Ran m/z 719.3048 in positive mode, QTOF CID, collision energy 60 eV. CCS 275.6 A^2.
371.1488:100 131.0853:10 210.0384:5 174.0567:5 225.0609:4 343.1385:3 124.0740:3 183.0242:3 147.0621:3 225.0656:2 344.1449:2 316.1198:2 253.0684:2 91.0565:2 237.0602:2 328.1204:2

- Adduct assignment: [2M+Na]+
- Which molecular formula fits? C20H20N4O2
- Compound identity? 4-(2-benzylazetidine-1-carbonyl)-1-(3-methoxyphenyl)-1H-1,2,3-triazole
- Tentative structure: COc1cccc(-n2cc(C(=O)N3CCC3Cc3ccccc3)nn2)c1
